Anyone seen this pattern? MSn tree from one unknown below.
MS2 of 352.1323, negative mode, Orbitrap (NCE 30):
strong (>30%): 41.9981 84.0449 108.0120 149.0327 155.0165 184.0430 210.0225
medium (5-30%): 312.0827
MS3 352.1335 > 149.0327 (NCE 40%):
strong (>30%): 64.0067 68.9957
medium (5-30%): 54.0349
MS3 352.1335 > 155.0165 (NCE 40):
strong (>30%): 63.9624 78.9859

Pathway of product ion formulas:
C16H22N3O4S- -(C9H15N3O2)-> C7H7O2S-
adduct	[M-H]-
formula	C16H23N3O4S
smiles	CC(CN1CCCC1=O)NC(=O)NCc1ccc(S(C)(=O)=O)cc1
